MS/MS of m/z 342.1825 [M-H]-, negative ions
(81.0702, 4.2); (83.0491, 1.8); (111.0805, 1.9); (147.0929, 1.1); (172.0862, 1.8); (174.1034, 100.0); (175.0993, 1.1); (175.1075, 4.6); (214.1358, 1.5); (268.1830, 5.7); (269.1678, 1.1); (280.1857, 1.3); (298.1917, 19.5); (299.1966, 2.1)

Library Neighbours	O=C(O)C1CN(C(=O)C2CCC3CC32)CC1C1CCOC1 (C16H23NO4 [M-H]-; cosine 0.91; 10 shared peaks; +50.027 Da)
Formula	C19H25N3O3
Neutral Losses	CO2 (carbon dioxide) to 298.1917
Smiles	C1OCCC1C1CN(c2cc(C3CC3)nc(C3CC3)n2)CC1C(=O)O
Instrument	Bruker timsTOF Pro 2
Collision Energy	40 eV
Ccs	221.7
